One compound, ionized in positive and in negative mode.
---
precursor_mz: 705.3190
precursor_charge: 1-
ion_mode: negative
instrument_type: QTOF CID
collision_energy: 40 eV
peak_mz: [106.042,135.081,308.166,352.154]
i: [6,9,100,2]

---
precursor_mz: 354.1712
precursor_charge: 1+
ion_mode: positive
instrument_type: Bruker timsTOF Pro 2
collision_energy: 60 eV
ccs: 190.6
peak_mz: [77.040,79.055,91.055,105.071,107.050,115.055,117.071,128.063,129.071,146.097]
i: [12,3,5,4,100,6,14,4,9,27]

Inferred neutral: 353.1631 from 705.3190 as [2M-H]-; 353.1639 from 354.1712 as [M+H]+
1. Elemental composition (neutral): C21H23NO4
2. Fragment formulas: from the [2M-H]- precursor, 308.166 C20H22NO2-, 135.081 C9H11O-, 106.042 C7H6O-
3. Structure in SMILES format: CCOc1ccc(CC(=O)N2CCC(C(=O)O)(c3ccccc3)C2)cc1
